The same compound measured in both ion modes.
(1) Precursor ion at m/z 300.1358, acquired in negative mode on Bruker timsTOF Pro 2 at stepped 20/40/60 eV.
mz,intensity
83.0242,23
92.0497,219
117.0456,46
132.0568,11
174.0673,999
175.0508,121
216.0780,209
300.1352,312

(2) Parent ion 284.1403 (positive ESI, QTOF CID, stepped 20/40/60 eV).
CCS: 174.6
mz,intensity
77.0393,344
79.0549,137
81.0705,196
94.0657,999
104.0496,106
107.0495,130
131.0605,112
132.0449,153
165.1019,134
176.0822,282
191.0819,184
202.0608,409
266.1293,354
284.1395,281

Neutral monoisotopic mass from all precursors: 301.1431 from 300.1358 as [M-H]-; 301.1436 from 284.1403 as [M+H-H2O]+.
{"formula": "C16H19N3O3", "fragments": "from the [M+H-H2O]+ precursor, 266.1293 C16H16N3O+, 202.0608 C10H8N3O2+, 176.0822 C9H10N3O+, 94.0657 C6H8N+, 77.0393 C6H5+", "smiles": "O=C(Cc1noc(CC2(O)CCCC2)n1)Nc1ccccc1", "name": "2-{5-[(1-hydroxycyclopentyl)methyl]-1,2,4-oxadiazol-3-yl}-N-phenylacetamide"}
